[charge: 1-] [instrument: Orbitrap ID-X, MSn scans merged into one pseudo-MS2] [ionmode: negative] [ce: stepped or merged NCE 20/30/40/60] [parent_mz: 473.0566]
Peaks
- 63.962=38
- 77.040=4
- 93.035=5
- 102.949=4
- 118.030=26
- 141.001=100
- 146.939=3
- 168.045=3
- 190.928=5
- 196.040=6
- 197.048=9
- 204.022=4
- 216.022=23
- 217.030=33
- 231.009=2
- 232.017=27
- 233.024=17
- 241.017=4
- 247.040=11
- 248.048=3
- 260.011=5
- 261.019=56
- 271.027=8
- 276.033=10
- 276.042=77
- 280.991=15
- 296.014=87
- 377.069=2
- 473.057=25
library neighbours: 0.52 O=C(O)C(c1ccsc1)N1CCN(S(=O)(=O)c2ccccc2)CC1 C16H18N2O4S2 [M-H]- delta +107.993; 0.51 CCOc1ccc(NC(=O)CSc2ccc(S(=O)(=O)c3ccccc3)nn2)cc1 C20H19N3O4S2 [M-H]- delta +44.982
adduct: [M-H]-
neutral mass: 474.0652
candidate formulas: C13H26ClF2N2O6PS2 (+2.6 ppm), C22H19ClN2O6S (-2.9 ppm), C16H23Cl2F2N4O2PS (+3.0 ppm), C12H28ClN2O9PS2 (-5.0 ppm); 247 CHNOPSFCl formulas within 5 ppm
formula: C22H19ClN2O6S
fragments: 197.048 C9H10ClN2O-; 77.040 C6H5-; 63.962 O2S-
rdbe: 14
groups: amide; methoxy; aniline nitrogen; sulfonamide; benzene ring; aryl chloride
smiles: COc1ccc(Cl)cc1N(CC(=O)Nc1ccc2c(c1)OCO2)S(=O)(=O)c1ccccc1
